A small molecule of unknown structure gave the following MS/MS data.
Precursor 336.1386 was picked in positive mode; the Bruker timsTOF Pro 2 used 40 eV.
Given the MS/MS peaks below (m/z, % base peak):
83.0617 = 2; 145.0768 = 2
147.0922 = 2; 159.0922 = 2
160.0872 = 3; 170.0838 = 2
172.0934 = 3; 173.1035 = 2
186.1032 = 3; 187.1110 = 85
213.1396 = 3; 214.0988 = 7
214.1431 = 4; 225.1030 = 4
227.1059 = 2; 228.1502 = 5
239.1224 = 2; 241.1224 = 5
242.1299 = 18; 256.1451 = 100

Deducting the [M+H]+ adduct from the precursor gives 336.1386 - 1.0073 = 335.1313 Da.
Mass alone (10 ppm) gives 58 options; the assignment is C16H21N3O3S, error +2.9 ppm, RDBE 8.
Consistent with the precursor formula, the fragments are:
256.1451 C15H18N3O+, loss of CH4O2S
242.1299 C14H16N3O+, loss of C2H6O2S
228.1502 C14H18N3+, loss of C2H4O3S
225.1030 C14H13N2O+, loss of C2H9NO2S
214.0988 C12H12N3O+, loss of C4H10O2S
Fragment-to-structure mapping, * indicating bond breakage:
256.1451 *C(C)(C)C(=O)Nc1cccc(-n2nc(C)cc2C)c1
214.0988 *C(=O)Nc1cccc(-n2nc(C)cc2C)c1
The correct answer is N-[3-(3,5-dimethyl-1H-pyrazol-1-yl)phenyl]-2-methanesulfonyl-2-methylpropanamide, C16H21N3O3S, SMILES Cc1cc(C)n(-c2cccc(NC(=O)C(C)(C)S(C)(=O)=O)c2)n1.
